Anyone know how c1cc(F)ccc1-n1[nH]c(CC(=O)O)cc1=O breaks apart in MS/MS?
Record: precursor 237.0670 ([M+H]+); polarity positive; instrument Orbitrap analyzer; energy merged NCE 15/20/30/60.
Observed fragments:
| m/z | rel. int. |
|---|---|
| 67.018 | 17 |
| 68.013 | 6 |
| 109.045 | 5 |
| 122.040 | 3 |
| 124.056 | 3 |
| 125.051 | 6 |
| 136.056 | 9 |
| 146.040 | 3 |
| 150.035 | 3 |
| 191.061 | 100 |
| 237.067 | 41 |
